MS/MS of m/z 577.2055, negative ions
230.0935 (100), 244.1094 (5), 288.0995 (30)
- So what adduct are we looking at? [2M-H]-
- What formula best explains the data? C14H15N3O4
- Assign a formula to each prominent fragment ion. 288.0995 C14H14N3O4-; 244.1094 C13H14N3O2-; 230.0935 C12H12N3O2-
- Structure, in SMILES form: OC(=O)COc1cccc(NC(=O)Cn2cc(C)cn2)c1
- Which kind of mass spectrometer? Bruker timsTOF Pro 2
- Collision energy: 40 eV
- CCS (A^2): 228.7
